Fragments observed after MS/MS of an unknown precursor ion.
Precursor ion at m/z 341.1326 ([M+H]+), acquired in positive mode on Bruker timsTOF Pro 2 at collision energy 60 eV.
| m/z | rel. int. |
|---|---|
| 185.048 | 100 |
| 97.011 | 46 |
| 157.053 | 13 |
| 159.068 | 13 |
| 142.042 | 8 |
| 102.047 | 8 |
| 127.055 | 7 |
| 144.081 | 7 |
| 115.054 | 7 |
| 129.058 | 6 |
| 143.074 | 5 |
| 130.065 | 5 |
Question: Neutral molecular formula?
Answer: C19H20N2O2S
Question: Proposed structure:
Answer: COc1ccccc1-c1c[nH]cc1C(=O)NC(C)Cc1ccsc1
